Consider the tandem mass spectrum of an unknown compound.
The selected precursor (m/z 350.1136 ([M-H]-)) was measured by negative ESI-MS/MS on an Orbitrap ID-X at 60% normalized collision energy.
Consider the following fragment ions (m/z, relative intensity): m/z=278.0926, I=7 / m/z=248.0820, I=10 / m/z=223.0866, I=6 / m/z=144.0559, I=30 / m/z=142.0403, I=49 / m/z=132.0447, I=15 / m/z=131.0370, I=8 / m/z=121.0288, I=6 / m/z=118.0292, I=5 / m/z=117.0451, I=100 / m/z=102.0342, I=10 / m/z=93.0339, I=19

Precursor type [M-H]-; M(neutral) = 350.1136 + 1.0073 = 351.1209 Da.
At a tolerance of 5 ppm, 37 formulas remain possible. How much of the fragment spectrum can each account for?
C13H18N7O3P 0.0 ppm, 100%
C14H18ClN7O2 -0.5 ppm, 100%
C19H17N3O4 -2.9 ppm, 100%
C15H13N9O2 +4.7 ppm, 97%
Fragment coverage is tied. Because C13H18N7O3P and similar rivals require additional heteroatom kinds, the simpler C19H17N3O4 is chosen (-2.9 ppm; RDBE 13).
Fragment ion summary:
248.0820 C15H10N3O-, loss of C4H6O3
144.0559 C8H6N3-, loss of C11H10O4
142.0403 C8H4N3-, loss of C11H12O4
132.0447 C8H6NO-, loss of C11H10N2O3
131.0370 C8H5NO-, loss of C11H11N2O3
102.0342 C7H4N-, loss of C12H12N2O4
93.0339 C6H5O-, loss of C13H11N3O3
Portions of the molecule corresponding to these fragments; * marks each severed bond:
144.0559 *Nc1nc(*)nc2ccccc12
142.0403 *Nc1nc(*)nc2ccccc12
Confirmed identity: ETHYL 4-{[(2H-1,3-BENZODIOXOL-5-YL)METHYL]AMINO}QUINAZOLINE-2-CARBOXYLATE, C19H17N3O4, CCOC(=O)c1nc(NCc2ccc3c(c2)OCO3)c2ccccc2n1
